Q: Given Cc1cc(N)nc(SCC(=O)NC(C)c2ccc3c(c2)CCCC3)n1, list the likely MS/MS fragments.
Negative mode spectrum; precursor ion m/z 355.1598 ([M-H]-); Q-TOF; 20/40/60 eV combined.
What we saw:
72.976[15][C2HOS-] 81.046[13] 106.041[9][C5H4N3-] 108.057[8][C5H6N3-] 123.068[18] 124.052[14] 140.029[9][C5H6N3S-] 154.045[19][C6H8N3S-] 281.178[100] 355.161[96][C19H23N4OS-]
